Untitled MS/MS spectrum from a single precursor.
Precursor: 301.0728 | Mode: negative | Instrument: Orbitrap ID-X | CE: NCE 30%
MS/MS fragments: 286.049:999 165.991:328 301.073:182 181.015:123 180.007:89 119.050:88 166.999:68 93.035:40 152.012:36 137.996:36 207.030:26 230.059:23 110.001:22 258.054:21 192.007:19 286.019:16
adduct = [M-H]-
formula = C16H14O6
name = 6-Methoxynaringenin
smiles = COc1c(O)cc2c(c1O)C(=O)CC(c1ccc(O)cc1)O2
reported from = Scutellaria barbata, Scutellaria baicalensis
